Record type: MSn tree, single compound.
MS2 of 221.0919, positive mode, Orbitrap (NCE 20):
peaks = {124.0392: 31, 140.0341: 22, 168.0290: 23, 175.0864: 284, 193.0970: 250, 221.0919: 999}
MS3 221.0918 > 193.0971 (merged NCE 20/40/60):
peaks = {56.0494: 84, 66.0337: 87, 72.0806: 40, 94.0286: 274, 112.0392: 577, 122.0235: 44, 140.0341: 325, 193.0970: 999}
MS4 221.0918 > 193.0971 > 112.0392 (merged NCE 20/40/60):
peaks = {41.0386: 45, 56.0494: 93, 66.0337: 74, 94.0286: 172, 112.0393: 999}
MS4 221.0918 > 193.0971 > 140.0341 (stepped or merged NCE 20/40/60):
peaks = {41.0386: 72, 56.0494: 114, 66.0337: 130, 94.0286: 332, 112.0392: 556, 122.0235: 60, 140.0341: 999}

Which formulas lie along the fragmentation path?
C11H13N2O3+ -(CO)-> C10H13N2O2+
Q: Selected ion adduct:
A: [M+H]+
Q: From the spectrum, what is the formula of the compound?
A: C11H12N2O3
Q: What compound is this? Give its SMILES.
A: O=C(O)c1cccc(C(=O)N2CCCC2)n1
